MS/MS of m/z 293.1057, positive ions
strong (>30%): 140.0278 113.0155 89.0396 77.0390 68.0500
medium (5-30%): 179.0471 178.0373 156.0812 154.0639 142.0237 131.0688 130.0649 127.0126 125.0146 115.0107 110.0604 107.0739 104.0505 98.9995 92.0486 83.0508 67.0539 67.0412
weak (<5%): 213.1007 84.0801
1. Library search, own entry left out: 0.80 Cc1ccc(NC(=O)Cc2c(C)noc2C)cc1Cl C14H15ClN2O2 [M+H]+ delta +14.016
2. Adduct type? [M+H]+
3. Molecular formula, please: C15H17ClN2O2
4. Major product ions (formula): 113.0155 C6H6Cl+; 89.0396 C7H5+; 77.0390 C6H5+
5. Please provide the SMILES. Cc1ccc(NC(=O)CCc2c(C)noc2C)c(Cl)c1
6. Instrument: Bruker timsTOF Pro 2
7. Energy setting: 60 eV
8. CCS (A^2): 169.6
